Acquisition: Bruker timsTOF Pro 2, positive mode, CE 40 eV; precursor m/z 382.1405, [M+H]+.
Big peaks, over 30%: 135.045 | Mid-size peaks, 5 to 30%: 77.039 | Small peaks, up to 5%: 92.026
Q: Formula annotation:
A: C20H19N3O5
Q: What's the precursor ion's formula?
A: C20H20N3O5+
Q: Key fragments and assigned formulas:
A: 135.045 C8H7O2+, 77.039 C6H5+
Q: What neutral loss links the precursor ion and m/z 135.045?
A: C12H13N3O3
Q: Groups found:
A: amide; imide; methoxy; benzene ring
Q: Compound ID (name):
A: 3-[(2-methoxyphenyl)formamido]-N-(2-methyl-1,3-dioxo-2,3-dihydro-1H-isoindol-5-yl)propanamide
Q: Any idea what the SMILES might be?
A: COc1ccccc1C(=O)NCCC(=O)Nc1ccc2c(c1)C(=O)N(C)C2=O
